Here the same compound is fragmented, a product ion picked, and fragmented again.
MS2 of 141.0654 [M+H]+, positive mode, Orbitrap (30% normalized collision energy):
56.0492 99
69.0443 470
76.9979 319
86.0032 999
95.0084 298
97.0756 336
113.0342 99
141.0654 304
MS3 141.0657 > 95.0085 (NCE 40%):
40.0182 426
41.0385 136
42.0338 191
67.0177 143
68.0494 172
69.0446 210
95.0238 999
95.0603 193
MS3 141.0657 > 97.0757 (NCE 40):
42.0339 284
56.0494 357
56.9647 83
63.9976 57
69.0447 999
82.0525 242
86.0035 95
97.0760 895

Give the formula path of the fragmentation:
C6H9N2O2+ -(CO2)-> C5H9N2+
Question: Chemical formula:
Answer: C6H8N2O2
Question: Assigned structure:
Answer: CCc1[nH]ncc1C(=O)O
Question: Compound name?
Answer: 5-ethyl-1H-pyrazole-4-carboxylic acid
